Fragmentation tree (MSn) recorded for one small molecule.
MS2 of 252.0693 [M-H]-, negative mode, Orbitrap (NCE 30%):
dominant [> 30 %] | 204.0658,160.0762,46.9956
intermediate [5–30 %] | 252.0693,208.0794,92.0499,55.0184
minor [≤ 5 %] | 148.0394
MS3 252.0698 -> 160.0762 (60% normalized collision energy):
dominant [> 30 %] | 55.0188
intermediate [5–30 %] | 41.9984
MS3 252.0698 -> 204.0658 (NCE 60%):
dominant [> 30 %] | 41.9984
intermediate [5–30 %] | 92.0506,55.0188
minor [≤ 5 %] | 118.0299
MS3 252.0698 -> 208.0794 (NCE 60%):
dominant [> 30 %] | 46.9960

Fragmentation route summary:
C12H14NO3S- -(C2H4O2S)-> C10H10NO-
C12H14NO3S- -(CH4S)-> C11H10NO3-
C12H14NO3S- -(CO2)-> C11H14NOS-
Proposed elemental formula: C12H15NO3S. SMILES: C(=O)(O)c1ccc(NC(=O)C(C)CSC)cc1.
